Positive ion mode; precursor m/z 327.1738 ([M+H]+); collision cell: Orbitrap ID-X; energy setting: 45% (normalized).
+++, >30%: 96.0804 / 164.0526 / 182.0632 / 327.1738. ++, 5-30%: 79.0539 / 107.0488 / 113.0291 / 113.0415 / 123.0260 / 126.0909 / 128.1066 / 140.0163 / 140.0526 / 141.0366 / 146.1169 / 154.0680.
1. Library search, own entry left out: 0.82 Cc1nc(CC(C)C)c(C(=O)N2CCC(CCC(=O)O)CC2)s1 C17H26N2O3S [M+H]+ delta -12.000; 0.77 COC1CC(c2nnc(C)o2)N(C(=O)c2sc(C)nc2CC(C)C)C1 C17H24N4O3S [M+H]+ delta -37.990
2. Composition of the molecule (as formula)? C16H26N2O3S
3. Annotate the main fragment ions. 182.0632 C9H12NOS+, 164.0526 C9H10NS+, 154.0680 C8H12NS+, 96.0804 C6H10N+, 79.0539 C6H7+
4. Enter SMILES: COCC1(O)CCN(C(=O)c2sc(C)nc2CC(C)C)CC1
